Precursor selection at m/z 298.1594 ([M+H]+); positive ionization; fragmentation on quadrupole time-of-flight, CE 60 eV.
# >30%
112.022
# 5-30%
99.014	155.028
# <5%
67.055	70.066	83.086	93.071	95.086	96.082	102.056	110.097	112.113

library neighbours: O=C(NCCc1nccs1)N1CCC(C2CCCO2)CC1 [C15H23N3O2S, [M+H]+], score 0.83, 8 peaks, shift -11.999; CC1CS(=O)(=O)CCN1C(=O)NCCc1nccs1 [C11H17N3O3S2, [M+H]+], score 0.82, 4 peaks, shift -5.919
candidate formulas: C12H28NO3PS (-2.1 ppm), C19H20FNO (-2.6 ppm), C14H23N3O2S (+3.5 ppm); 21 CHNOPSFCl formulas within 10 ppm
formula: C14H23N3O2S
fragments: 155.028 C6H7N2OS+; 112.022 C5H6NS+; 99.014 C4H5NS+; 96.082 C6H10N+; 95.086 C7H11+
smiles: COC1(C)CCCN(C(=O)NCCc2nccs2)CC1
name: 4-methoxy-4-methyl-N-[2-(1,3-thiazol-2-yl)ethyl]azepane-1-carboxamide
